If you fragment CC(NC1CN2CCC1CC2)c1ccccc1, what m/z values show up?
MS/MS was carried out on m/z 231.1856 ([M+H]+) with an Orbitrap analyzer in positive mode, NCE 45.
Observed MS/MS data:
msms = [(82.0652, 6.5, "C5H8N+"), (105.0701, 100.0, "C8H9+"), (110.0967, 19.1, "C7H12N+"), (127.1233, 37.3, "C7H15N2+"), (231.1869, 5.0, "C15H23N2+")]
